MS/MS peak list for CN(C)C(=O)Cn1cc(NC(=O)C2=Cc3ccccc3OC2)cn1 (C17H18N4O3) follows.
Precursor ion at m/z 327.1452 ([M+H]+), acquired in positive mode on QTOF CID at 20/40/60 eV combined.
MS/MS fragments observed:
abundant [30-100%] at m/z 327.1458 [C17H19N4O3+]	254.0931 [C14H12N3O2+]	233.1041 [C11H13N4O2+]	159.0449 [C10H7O2+]	131.0497 [C9H7O+]	115.0546 [C9H7+].
less abundant [5-30%] at m/z 309.1351 [C17H17N4O2+]	226.0827	197.0717	162.0668 [C8H8N3O+]	133.0641 [C9H9O+]	122.0353 [C5H4N3O+]	107.0497 [C7H7O+]	103.0546 [C8H7+]	86.0603 [C4H8NO+]	77.0386 [C6H5+].
low abundance [0-5%] at m/z 221.1043 [C10H13N4O2+]	195.0880 [C8H11N4O2+]	161.0573	148.0507 [C7H6N3O+].
CCS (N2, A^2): 186.0
